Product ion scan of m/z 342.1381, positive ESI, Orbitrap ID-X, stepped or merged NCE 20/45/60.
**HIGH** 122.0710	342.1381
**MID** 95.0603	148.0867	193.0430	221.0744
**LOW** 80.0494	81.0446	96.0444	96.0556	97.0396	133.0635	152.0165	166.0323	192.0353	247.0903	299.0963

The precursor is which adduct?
[M+H]+
Write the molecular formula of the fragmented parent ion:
C17H20N5OS+
Annotate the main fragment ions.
221.0744 C11H13N2OS+; 193.0430 C9H9N2OS+; 192.0353 C9H8N2OS+; 166.0323 C8H8NOS+; 148.0867 C8H10N3+; 122.0710 C6H8N3+
Which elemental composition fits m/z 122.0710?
C6H8N3+
What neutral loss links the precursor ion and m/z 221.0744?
C6H7N3
MolecularFormula:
C17H19N5OS
Annotation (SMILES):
CCOc1ccc2nc(N3CCN(c4ncccn4)CC3)sc2c1
